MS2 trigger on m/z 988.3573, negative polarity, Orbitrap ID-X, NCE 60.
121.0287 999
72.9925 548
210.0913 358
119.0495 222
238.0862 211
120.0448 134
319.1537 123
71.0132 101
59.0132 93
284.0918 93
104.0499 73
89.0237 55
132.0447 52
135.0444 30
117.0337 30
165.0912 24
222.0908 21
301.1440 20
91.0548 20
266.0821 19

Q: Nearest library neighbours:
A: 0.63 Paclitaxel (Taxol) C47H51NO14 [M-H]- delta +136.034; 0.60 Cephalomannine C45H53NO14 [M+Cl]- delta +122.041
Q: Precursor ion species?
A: [M+HCOO]-
Q: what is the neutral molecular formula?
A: C50H57NO17
Q: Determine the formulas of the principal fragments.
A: 210.0913 C14H12NO-; 121.0287 C7H5O2-; 119.0495 C8H7O-
Q: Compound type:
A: Lipids and lipid-like molecules / Prenol lipids
Q: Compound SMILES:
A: CC(=O)OC12COC1CC(OC1OCC(O)C(O)C1O)C1(C)C(=O)C(O)C3=C(C)C(OC(=O)C(O)C(NC(=O)c4ccccc4)c4ccccc4)CC(O)(C(OC(=O)c4ccccc4)C21)C3(C)C
Q: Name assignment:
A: 10-Deacetyl-7-xylosyl Paclitaxel
Q: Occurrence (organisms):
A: Taxus cuspidata, Taxus baccata, Taxus wallichiana
